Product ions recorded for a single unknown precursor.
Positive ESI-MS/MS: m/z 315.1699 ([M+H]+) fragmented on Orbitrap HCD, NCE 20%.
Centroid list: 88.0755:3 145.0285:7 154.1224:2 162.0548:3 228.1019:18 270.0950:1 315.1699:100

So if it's [M+H]+, the molecule itself is 315.1699 - 1.0073 = 314.1626 Da.
The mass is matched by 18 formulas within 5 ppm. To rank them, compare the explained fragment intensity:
C18H22N2O3 -1.3 ppm, 97%
C13H23ClN6O +1.4 ppm, 89%
C9H24FN6O3P -1.7 ppm, 89%
C10H24ClFN6O2 -2.2 ppm, 83%
C18H22N2O3 accounts for the largest share of fragment intensity and is selected (-1.3 ppm, RDBE 9).
Product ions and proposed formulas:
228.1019 C14H14NO2+, loss of morpholine (C4H9NO)
145.0285 C9H5O2+, loss of C9H18N2O
88.0755 C4H10NO+, loss of C14H13NO2
Cleavage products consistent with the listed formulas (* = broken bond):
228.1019 *C1(CNC(=O)c2cc3ccccc3o2)CCC1
145.0285 *C(=O)c1cc2ccccc2o1
88.0755 *N1CCOCC1
Final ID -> O=C(NCC1(N2CCOCC2)CCC1)c1cc2ccccc2o1 | C18H22N2O3
